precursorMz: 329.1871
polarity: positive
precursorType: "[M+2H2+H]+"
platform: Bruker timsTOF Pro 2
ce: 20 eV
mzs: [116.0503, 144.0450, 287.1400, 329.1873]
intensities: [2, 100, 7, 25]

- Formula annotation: C19H20N2O3
- In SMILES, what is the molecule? Cc1cccc(C(C)C)c1NC(=O)Cn1ccc2occc2c1=O
